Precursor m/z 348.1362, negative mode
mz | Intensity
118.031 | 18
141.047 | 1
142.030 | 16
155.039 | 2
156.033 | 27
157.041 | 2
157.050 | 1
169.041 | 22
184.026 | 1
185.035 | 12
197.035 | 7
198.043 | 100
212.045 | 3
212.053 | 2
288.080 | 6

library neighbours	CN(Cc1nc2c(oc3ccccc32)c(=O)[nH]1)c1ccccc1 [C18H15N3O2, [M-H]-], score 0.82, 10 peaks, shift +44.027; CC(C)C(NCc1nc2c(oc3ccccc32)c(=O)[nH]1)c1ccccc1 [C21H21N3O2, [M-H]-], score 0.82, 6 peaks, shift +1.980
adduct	[M-H]-
formula	C20H19N3O3
precursor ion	C20H18N3O3-
fragments	198.043 C11H6N2O2-; 169.041 C10H5N2O-; 156.033 C9H4N2O-
smiles	CC(O)CN(Cc1nc2c(oc3ccccc32)c(=O)[nH]1)c1ccccc1
instrument	Bruker timsTOF Pro 2
collision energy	60 eV
ccs	185.4
